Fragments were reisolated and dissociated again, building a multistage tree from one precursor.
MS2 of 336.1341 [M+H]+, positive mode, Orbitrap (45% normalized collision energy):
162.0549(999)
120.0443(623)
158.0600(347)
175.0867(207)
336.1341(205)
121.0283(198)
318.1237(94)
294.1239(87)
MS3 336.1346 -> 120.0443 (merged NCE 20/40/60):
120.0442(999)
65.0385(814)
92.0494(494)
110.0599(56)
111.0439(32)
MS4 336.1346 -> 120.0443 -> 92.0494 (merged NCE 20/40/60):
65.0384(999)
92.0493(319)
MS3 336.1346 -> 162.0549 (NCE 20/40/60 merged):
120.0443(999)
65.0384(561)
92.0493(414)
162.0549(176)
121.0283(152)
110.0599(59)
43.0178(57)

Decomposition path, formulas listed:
C19H18N3O3+ -(C12H12N2O2)-> C7H6NO+ -(CO)-> C6H6N+
C19H18N3O3+ -(C10H10N2O)-> C9H8NO2+
formula	C19H17N3O3
smiles	CC(=O)Nc1ccc(C(=O)NCc2cncc(-c3ccco3)c2)cc1
